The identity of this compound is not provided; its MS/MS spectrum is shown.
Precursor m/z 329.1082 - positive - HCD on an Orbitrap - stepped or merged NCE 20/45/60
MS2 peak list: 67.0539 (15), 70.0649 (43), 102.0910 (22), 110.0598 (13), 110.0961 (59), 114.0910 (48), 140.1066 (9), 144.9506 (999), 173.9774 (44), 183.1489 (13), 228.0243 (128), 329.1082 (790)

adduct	[M+H]+
formula	C15H21ClN2O2S
smiles	COC1CCN(C2CCN(C(=O)c3ccc(Cl)s3)CC2)C1
